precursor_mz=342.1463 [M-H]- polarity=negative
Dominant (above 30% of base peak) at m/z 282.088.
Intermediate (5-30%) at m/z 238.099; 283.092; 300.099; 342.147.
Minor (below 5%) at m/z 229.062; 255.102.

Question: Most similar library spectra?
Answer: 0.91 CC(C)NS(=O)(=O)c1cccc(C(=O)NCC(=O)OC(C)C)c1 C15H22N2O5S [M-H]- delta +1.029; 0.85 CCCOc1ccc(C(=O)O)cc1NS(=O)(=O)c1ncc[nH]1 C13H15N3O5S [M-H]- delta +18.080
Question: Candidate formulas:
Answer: C18H21N3O4 (+1.1 ppm), C13H22ClN7O2 (+3.6 ppm), C13H30ClN3OS2 (+4.9 ppm), C17H24F2NO2P (+6.7 ppm), C13H19F2N7O2 (-9.5 ppm); 51 CHNOPSFCl formulas within 10 ppm
Question: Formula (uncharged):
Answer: C18H21N3O4
Question: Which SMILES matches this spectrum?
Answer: CC(C)Oc1ccc(C(=O)O)cc1NC(=O)c1n[nH]c2c1CCCC2
Question: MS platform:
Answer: Bruker timsTOF Pro 2
Question: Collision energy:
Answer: 20 eV
Question: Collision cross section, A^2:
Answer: 186.5
